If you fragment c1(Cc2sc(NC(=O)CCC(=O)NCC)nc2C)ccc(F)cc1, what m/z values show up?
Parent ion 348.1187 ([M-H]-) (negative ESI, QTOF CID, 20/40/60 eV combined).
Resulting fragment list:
over 30%: 221.055 [C11H10FN2S-]	112.011 [C4H4N2S-]. 5 to 30%: 194.044 [C10H9FNS-]. up to 5%: 348.118 [C17H19FN3O2S-]	153.018	69.989.
CCS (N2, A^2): 188.4
